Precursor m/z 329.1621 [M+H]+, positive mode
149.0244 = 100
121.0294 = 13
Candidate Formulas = C12H23F3N4OS (+1.1 ppm), C17H20N4O3 (+3.9 ppm), C17H28O2S2 (+5.3 ppm); 43 CHNOPSFCl formulas within 10 ppm
Formula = C17H20N4O3
Smiles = CCn1cnnc1C1CCN(C(=O)c2ccc3c(c2)OCO3)CC1
Instrument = Bruker timsTOF Pro 2
Collision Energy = 40 eV
Ccs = 177.3
